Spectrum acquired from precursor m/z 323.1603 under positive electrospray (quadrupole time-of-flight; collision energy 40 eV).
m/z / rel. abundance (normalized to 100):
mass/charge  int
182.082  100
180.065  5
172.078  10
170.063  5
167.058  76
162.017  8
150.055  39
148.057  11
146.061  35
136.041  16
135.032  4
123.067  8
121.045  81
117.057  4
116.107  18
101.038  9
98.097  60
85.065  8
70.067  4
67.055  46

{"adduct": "[M+H]+", "neutral_mass": "322.1529", "formula": "C16H22N2O5", "smiles": "COC(=O)c1ccc(NC(=O)N(C)C2(CO)CCC2)c(OC)c1", "name": "methyl 4-({[1-(hydroxymethyl)cyclobutyl](methyl)carbamoyl}amino)-3-methoxybenzoate"}
